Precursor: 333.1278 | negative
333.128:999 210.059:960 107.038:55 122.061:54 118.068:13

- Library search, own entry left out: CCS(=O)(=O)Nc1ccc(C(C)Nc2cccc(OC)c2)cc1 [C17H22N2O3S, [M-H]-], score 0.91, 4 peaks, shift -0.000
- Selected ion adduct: [M-H]-
- How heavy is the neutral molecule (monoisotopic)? 334.1351
- Candidate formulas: C17H22N2O3S (-0.1 ppm), C14H20F2N2O5 (+3.1 ppm), C13H21F2N4O2P (-5.8 ppm); 62 CHNOPSFCl formulas within 10 ppm
- What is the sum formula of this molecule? C17H22N2O3S
- Assign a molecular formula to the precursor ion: C17H21N2O3S-
- Report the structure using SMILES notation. O(C)c1ccccc1NC(C)c1ccc(NS(=O)(=O)CC)cc1
- Instrument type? Bruker timsTOF Pro 2
- CE: 20 eV
- CCS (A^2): 187.9
